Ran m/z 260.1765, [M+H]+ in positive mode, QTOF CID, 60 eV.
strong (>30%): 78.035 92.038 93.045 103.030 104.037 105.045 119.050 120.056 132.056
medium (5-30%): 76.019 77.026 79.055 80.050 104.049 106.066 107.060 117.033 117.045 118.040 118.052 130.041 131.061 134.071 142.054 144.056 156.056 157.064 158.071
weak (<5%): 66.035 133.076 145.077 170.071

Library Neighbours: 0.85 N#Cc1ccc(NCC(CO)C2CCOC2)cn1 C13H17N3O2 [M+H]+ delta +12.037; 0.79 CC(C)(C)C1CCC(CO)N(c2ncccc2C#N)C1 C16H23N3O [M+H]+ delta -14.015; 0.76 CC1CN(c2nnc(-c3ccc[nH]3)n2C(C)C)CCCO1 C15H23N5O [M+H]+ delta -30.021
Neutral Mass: 259.1685
Formula: C15H21N3O
Fragments: 132.056 C7H6N3+; 105.045 C6H5N2+; 104.037 C6H4N2+; 103.030 C6H3N2+; 93.045 C5H5N2+
Groups: nitrile, pyridine
Smiles: CC(C)C1OCCCC1CNc1ccc(C#N)nc1
Name: 5-({[2-(propan-2-yl)oxan-3-yl]methyl}amino)pyridine-2-carbonitrile
